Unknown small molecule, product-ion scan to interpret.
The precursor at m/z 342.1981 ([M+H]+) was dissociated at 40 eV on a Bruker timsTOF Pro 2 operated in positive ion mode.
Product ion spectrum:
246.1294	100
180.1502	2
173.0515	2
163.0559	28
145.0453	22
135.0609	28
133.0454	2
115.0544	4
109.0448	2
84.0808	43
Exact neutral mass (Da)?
341.1903
Annotate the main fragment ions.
246.1294 C15H17FNO+; 163.0559 C10H8FO+; 145.0453 C10H6F+; 135.0609 C9H8F+; 115.0544 C9H7+; 84.0808 C5H10N+
Which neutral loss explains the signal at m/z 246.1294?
C5H8N2
Any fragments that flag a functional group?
109.0448 = fluorobenzyl
Write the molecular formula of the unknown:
C20H24FN3O
Functional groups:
amide; benzene ring; pyrrolidine; pyrazole; aryl fluoride
Report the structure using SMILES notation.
Cc1cc(C)n(CC2CCCN2C(=O)C2CC2c2ccc(F)cc2)n1
